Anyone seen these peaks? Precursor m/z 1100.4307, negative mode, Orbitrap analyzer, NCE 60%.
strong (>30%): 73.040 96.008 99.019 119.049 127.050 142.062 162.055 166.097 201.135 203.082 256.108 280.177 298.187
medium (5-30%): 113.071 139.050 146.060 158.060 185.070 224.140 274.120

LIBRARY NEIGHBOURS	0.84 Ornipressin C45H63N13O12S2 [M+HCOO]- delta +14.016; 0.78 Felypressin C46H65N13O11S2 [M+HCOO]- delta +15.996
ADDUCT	[M+HCOO]-
NEUTRAL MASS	1055.4317
FORMULA	C46H65N13O12S2
PRECURSOR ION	C47H66N13O14S2-
SMILES	NCCCCC(NC(=O)C1CCCN1C(=O)C1CSSCC(N)C(=O)NC(Cc2ccc(O)cc2)C(=O)NC(Cc2ccccc2)C(=O)NC(CCC(N)=O)C(=O)NC(CC(N)=O)C(=O)N1)C(=O)NCC(N)=O
NAME	Lypressin
